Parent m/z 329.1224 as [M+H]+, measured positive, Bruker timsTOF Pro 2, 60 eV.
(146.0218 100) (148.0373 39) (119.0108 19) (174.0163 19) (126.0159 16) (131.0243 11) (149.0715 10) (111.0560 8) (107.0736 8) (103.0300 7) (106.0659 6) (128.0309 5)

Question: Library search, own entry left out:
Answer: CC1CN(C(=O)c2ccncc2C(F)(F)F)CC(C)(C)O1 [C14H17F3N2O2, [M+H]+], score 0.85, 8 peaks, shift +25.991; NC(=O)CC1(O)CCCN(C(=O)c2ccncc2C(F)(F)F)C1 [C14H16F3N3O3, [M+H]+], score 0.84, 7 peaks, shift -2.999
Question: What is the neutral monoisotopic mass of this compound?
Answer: 328.1147
Question: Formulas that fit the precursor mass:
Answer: C14H15F3N4O2 (+1.3 ppm), C11H16F4N4O3 (-2.2 ppm), C16H18F2O5 (+8.8 ppm), C13H17FN4O5 (-9.7 ppm); 61 CHNOPSFCl formulas within 10 ppm
Question: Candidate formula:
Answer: C14H15F3N4O2
Question: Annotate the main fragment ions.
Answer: 174.0163 C7H3F3NO+; 148.0373 C6H5F3N+; 146.0218 C6H3F3N+
Question: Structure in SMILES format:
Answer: CN1C(=O)NC2CN(C(=O)c3ccncc3C(F)(F)F)CCC21
Question: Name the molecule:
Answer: (3aR,7aS)-1-methyl-5-[3-(trifluoromethyl)pyridine-4-carbonyl]-octahydro-1H-imidazo[4,5-c]pyridin-2-one
